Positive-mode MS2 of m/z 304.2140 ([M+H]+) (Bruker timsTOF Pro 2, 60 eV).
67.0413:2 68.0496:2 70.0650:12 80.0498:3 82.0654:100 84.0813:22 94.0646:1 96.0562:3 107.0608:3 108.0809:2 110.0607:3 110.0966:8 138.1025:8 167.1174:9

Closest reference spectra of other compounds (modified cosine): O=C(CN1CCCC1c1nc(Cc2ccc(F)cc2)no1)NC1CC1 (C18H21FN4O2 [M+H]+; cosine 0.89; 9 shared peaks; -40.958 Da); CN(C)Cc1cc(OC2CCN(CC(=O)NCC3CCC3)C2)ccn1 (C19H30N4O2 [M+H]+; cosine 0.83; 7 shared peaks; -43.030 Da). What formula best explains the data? C16H25N5O. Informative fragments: 70.0650 = pyrrolinium (proline/pyrrolidine immonium). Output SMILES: O=C(CN1CCCC1c1nnc2n1CCCCC2)NC1CC1.
